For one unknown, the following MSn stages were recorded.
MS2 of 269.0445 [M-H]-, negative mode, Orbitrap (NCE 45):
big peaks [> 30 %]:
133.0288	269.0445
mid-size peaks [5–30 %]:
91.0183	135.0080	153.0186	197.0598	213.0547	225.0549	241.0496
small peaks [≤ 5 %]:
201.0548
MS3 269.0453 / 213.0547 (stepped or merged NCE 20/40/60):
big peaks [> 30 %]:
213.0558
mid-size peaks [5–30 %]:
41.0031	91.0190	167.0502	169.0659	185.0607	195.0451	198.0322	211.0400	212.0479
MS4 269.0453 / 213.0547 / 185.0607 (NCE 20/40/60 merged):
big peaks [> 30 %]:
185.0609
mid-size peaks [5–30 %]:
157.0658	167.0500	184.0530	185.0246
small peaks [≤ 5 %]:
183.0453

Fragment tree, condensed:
C15H9O5-, minus C2O2 gives C13H9O3-, minus CO gives C12H9O2-
MolecularFormula:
C15H10O5
Class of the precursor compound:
Phenylpropanoids and polyketides / Aurone flavonoids
What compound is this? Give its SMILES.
O=C1C(=Cc2ccc(O)c(O)c2)Oc2cc(O)ccc21
Structure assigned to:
Sulfuretin
What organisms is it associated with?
Toxicodendron vernicifluum, Dalbergia odorifera, Astragalus microcephalus, Dipteryx odorata, among others
